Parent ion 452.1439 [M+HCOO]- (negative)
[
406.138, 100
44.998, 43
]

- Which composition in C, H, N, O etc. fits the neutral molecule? C20H20F3N3O3
- Ring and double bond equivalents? 11
- Structural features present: amide, lactam, methoxy, benzene ring, pyridine, piperazine, trifluoromethyl
- Structure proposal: COc1ccc(CCC(=O)N2CCN(c3ccnc(C(F)(F)F)c3)C(=O)C2)cc1
- Instrument: Orbitrap ID-X
- Collision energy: NCE 20
